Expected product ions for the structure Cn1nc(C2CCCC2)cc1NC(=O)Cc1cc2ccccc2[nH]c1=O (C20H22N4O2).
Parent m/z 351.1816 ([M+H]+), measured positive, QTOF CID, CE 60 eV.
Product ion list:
strong (>30%): 158.061 [C10H8NO+] 130.066 [C9H8N+]
medium (5-30%): 98.072 [C4H8N3+] 166.135 [C9H16N3+] 103.055 115.055 128.050 [C9H6N+]
CCS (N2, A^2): 191.9
